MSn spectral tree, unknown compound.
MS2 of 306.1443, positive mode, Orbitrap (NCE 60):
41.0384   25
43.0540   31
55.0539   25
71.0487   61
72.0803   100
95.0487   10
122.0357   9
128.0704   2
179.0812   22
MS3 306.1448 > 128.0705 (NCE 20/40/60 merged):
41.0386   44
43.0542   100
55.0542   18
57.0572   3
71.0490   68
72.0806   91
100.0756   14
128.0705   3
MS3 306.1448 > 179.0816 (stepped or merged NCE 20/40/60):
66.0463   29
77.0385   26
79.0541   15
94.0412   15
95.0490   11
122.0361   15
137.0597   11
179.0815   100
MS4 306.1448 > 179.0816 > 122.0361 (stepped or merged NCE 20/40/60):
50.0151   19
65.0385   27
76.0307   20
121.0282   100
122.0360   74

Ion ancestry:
C15H20N3O4+ -(C6H9NO2)-> C9H11N2O2+ -(C2H5N2)-> C7H6O2+
ADDUCT: [M+H]+
FORMULA: C15H19N3O4
SMILES: COc1ccc(-c2noc(CNC(=O)C(C)C)n2)cc1OC
